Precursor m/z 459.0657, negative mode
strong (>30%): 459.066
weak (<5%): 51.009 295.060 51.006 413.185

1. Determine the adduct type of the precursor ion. [M-H]-
2. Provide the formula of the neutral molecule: C21H14F6O5
3. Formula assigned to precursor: C21H13F6O5-
4. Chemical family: Coumarins and derivatives / Hydroxycoumarins
5. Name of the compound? Tecarfarin
6. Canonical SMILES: CC(OC(=O)c1ccc(Cc2c(O)c3ccccc3oc2=O)cc1)(C(F)(F)F)C(F)(F)F
7. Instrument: Orbitrap ID-X
8. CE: 20% (normalized)
